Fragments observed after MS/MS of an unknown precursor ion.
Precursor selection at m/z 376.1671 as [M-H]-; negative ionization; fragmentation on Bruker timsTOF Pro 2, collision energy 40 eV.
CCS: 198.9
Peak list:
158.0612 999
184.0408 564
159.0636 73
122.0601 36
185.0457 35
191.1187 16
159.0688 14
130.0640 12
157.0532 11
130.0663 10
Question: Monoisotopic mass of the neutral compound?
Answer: 377.1739
Question: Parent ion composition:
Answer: C22H22N3O3-
Question: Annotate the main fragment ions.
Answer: 184.0408 C11H6NO2-, 158.0612 C10H8NO-
Question: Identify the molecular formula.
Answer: C22H23N3O3
Question: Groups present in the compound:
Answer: amide; aniline nitrogen; benzene ring; pyridine; morpholine
Question: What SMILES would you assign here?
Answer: Cc1c(NC(=O)Cc2cc3ccccc3[nH]c2=O)cccc1N1CCOCC1
Question: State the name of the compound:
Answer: N-[2-methyl-3-(morpholin-4-yl)phenyl]-2-(2-oxo-1,2-dihydroquinolin-3-yl)acetamide
